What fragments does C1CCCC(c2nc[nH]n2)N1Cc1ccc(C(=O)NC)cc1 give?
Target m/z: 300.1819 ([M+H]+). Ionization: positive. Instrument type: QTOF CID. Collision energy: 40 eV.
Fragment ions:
105.0700; I=2 | 107.0496; I=2 | 120.0813; I=85 | 148.0763; I=100 | 231.1501; I=26
